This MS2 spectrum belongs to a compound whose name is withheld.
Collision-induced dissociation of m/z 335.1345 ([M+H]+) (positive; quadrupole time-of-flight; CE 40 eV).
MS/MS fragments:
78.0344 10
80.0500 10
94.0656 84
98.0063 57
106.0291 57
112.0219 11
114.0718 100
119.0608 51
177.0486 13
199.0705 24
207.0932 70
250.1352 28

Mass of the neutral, [M+H]+ basis: 335.1345 - 1.0073 = 334.1272 Da
Elemental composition C16H19FN4OS (+2.6 ppm, RDBE 9), picked from 63 formulas within 10 ppm.
Which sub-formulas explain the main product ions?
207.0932 C11H12FN2O+, loss of C5H8N2S
114.0718 C6H9FN+, loss of C10H11N3OS
106.0291 C6H4NO+, loss of C10H16FN3S
98.0063 C4H4NS+, loss of C12H16FN3O
94.0656 C6H8N+, loss of C10H12FN3OS
Interpreted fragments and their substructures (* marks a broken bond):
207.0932 *C(F)CC(*)CN(C)C(=O)c1ccncc1
114.0718 *CC1CC(F)CN1C*
106.0291 *C(=O)c1ccncc1
98.0063 *Cc1nccs1
Compound: CN(CC1CC(F)CN1Cc1nccs1)C(=O)c1ccncc1; Formula: C16H19FN4OS
